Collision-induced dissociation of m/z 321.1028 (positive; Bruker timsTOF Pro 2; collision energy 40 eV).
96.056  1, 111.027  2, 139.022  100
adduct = [M+H]+
neutral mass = 320.0943
formula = C14H16N4O3S
precursor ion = C14H17N4O3S+
fragments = 139.022 C7H7OS+
rdbe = 9
smiles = Cc1cc(C(=O)N2Cc3nnc(C)n3CC2C(=O)O)sc1C
name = 7-(4,5-dimethylthiophene-2-carbonyl)-3-methyl-5H,6H,7H,8H-[1,2,4]triazolo[4,3-a]pyrazine-6-carboxylic acid
